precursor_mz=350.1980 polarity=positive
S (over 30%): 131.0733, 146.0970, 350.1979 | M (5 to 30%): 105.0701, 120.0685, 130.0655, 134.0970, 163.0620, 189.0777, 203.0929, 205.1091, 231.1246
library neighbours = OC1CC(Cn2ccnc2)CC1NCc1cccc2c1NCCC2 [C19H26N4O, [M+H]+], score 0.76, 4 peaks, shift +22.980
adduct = [M+H]+
neutral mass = 349.1903
candidate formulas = C12H25ClFN9 (+0.5 ppm), C20H23N5O (+1.3 ppm), C9H26ClF2N9O (-2.8 ppm), C12H27N7O3S (+3.2 ppm), C9H25F2N7O5 (+6.3 ppm); 30 CHNOPSFCl formulas within 10 ppm
formula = C20H23N5O
smiles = CC(C)c1noc(-c2ccnc(N3CCN(C)c4ccccc4C3)c2)n1
name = 1-methyl-4-{4-[3-(propan-2-yl)-1,2,4-oxadiazol-5-yl]pyridin-2-yl}-2,3,4,5-tetrahydro-1H-1,4-benzodiazepine
instrument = Bruker timsTOF Pro 2
collision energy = stepped 20/40/60 eV
ccs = 189.8
